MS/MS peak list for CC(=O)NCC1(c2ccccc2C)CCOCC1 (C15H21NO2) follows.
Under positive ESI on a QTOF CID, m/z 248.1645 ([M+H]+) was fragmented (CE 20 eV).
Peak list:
# Peak m/z	Relative	Ion
79.055	2	C6H7+
84.081	12	C5H10N+
96.081	5	C6H10N+
97.065	38	C6H9O+
105.070	44	C8H9+
114.092	12	C6H12NO+
119.086	3	C9H11+
126.092	20	C7H12NO+
128.062	5	C10H8+
129.070	9	C10H9+
138.091	2	C8H12NO+
143.086	100	C11H11+
145.102	29	C11H13+
156.100	29
159.118	14	C12H15+
171.118	70	C13H15+
189.128	5	C13H17O+
206.155	4	C13H20NO+
248.165	38	C15H22NO2+
Collision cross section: 155.7
